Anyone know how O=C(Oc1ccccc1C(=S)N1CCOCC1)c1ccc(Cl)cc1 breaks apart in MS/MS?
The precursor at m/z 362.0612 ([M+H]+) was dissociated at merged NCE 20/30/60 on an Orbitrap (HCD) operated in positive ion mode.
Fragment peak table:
n  mass  Abund
1  138.994  100
2  154.971  36
3  139.005  22
4  129.010  9
5  362.063  4
6  274.994  3
